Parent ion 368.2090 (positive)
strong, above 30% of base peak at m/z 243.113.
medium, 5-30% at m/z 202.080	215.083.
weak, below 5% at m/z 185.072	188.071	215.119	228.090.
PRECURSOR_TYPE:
[M+H]+
Formula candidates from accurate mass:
C20H25N5O2 (+2.4 ppm), C15H26ClN9 (+4.8 ppm), C16H31ClFN3O3 (-5.6 ppm), C15H25F4N5O (+6.0 ppm); 35 CHNOPSFCl formulas within 10 ppm
What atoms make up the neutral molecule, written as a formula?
C20H25N5O2
Major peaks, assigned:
243.113 C14H15N2O2+, 215.083 C12H11N2O2+, 185.072 C11H9N2O+
What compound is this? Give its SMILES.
Cc1cnn(CCNCc2cn(C)nc2-c2ccc3c(c2)OCCCO3)c1
Instrument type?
Bruker timsTOF Pro 2
Energy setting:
40 eV
CCS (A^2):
192.6
